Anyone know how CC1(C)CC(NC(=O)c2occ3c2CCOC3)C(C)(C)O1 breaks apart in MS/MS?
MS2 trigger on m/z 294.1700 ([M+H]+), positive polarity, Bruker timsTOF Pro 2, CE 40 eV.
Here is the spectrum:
S [above 30% of base peak]: 151.040, 121.029 | M [5-30%]: 109.102, 168.066, 67.055 | W [below 5%]: 81.070, 93.034, 220.097
CCS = 172.0
